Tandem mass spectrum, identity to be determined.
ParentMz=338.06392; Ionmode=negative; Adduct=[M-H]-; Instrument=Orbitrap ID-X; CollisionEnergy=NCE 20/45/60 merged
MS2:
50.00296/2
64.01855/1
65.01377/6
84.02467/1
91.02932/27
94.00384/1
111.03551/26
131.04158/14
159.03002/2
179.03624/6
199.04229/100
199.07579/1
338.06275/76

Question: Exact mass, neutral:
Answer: 339.0714
Question: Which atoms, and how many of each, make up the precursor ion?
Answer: C12H10F2N7OS-
Question: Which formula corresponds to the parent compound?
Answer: C12H11F2N7OS
Question: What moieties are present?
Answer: amide, pyrazole
Question: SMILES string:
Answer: Cn1cc(-c2nsc(NC(=O)c3ccn(CC(F)F)n3)n2)cn1
